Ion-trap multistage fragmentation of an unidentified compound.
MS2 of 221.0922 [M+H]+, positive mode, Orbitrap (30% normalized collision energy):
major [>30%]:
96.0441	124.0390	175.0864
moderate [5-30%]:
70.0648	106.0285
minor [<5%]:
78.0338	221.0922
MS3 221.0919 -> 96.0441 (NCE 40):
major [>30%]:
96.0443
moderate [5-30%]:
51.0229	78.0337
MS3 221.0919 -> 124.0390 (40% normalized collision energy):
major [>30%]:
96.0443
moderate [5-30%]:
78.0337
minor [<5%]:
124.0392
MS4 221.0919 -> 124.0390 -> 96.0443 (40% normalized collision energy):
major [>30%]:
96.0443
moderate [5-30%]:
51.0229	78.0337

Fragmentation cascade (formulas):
C11H13N2O3+ -(C6H7NO2)-> C5H6NO+
C11H13N2O3+ -(C5H7NO)-> C6H6NO2+ -(CO)-> C5H6NO+
1. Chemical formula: C11H12N2O3
2. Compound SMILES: O=C(O)C1CCCN1C(=O)c1ccccn1
